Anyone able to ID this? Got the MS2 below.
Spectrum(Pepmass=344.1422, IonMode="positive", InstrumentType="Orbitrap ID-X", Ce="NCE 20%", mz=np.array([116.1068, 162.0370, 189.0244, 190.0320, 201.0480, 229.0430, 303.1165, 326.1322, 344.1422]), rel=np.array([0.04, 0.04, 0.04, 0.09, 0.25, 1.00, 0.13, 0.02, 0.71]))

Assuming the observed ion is [M+H]+, M is 344.1422 - 1.0073 = 343.1349 Da.
Elemental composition C18H21N3O2S (-1.5 ppm, RDBE 10), picked from 30 formulas within 5 ppm.
How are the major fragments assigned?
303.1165 C16H19N2O2S+, loss of C2H3N
229.0430 C12H9N2OS+, loss of C6H13NO
201.0480 C11H9N2S+, loss of C7H13NO2
190.0320 C10H8NOS+, loss of C8H14N2O
189.0244 C10H7NOS+, loss of C8H15N2O
162.0370 C9H8NS+, loss of C9H14N2O2
116.1068 C6H14NO+, loss of C12H8N2OS
Structure: CC1CN(C(=O)Cn2cc(SCC#N)c3ccccc32)CC(C)O1 (C18H21N3O2S).
